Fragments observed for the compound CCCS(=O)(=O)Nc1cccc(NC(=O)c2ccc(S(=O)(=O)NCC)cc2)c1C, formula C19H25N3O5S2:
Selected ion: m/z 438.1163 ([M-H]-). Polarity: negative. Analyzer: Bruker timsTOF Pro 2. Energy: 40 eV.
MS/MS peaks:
241.0981|38.8
287.0492|58.7 C14H11N2O3S-
289.0651|65.0 C14H13N2O3S-
303.1039|39.4
316.0755|59.9 C15H14N3O3S-
330.0908|31.8 C16H16N3O3S-
331.0989|100.0
438.1150|51.0 C19H24N3O5S2-
